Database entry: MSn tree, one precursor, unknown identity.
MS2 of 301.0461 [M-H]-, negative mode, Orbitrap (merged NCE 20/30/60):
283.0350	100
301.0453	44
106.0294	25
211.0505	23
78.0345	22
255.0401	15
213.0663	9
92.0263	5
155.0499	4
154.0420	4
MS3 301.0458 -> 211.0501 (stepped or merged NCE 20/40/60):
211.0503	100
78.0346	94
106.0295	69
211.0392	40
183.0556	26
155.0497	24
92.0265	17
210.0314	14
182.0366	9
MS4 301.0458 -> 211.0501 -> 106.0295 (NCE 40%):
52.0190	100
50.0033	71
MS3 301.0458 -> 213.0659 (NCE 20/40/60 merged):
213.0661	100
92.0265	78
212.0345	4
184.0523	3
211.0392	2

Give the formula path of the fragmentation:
C14H9N2O6- -(C2H2O4)-> C12H7N2O2- -(C6H3NO)-> C6H4NO-
C14H9N2O6- -(C2O4)-> C12H9N2O2-
Formula	C14H10N2O6
Smiles	O=C(O)c1cc(N=Nc2ccc(O)c(C(=O)O)c2)ccc1O
Name	Olsalazine
